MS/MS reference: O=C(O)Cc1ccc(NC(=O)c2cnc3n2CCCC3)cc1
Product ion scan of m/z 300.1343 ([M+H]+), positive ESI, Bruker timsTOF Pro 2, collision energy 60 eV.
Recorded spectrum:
dominant, 30-100%: 81.0458	122.0846	82.0532	123.0925	107.0249	149.0717
intermediate, 5-30%: 106.0659	121.0767	94.0661	108.0689	108.0450	77.0394	107.0626	82.0661	80.0377	95.0611	79.0300	121.0404	106.0531	79.0549
CCS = 169.5
